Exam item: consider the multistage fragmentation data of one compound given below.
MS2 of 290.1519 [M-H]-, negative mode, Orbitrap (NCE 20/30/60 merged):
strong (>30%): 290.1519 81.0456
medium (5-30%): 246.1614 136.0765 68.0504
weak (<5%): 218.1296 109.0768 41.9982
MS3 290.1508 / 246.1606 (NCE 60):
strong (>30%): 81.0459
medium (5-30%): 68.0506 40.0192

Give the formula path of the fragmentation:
C15H20N3O3-, minus CO2 gives C14H20N3O-
State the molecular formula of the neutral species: C15H21N3O3. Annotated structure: CCn1nc(C)cc1C(=O)N1CCC2(CC1)CC2C(=O)O.
